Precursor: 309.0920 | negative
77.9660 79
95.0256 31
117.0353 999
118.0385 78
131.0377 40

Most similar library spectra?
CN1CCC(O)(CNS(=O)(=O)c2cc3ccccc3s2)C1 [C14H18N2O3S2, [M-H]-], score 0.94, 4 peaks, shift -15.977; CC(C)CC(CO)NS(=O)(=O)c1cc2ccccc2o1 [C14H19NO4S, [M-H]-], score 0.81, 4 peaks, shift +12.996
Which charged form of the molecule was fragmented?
[M-H]-
Formula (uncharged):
C14H18N2O4S
Structure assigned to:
2-(1-benzofuran-2-sulfonamido)-3-methylpentanamide
Best-matching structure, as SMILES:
CCC(C)C(NS(=O)(=O)c1cc2ccccc2o1)C(N)=O
Instrument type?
Bruker timsTOF Pro 2
Which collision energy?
60 eV
Collision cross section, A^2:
170.3
